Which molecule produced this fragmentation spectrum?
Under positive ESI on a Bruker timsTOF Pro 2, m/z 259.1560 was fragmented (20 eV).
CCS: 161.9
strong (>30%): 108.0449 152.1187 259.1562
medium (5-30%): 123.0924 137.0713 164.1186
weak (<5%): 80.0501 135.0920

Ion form [M+H]+; neutral M computed as 259.1560 - 1.0073 = 258.1487.
Only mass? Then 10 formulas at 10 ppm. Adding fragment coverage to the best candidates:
C6H20ClFN8 +1.5 ppm, 85%
C11H19FN4O2 -1.9 ppm, 100%
C14H18N4O +2.6 ppm, 100%
C7H15FN10 +8.5 ppm, 73%
Candidate C14H18N4O preferred (+2.6 ppm, RDBE 8); candidates such as C11H19FN4O2 achieve the same coverage only with more heteroatom kinds.
Peak-by-peak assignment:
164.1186 C9H14N3+, loss of C5H5NO
152.1187 C8H14N3+, loss of C6H5NO
137.0713 C7H9N2O+, loss of C7H10N2
123.0924 C7H11N2+, loss of C7H8N2O
108.0449 C6H6NO+, loss of C8H13N3
Candidate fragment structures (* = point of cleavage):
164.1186 *CN1CCC(c2cnn(C)c2)C1
152.1187 *N1CCC(c2cnn(C)c2)C1
108.0449 *Cc1ncccc1O
ID: Cn1cc(C2CCN(Cc3ncccc3O)C2)cn1  FORMULA: C14H18N4O
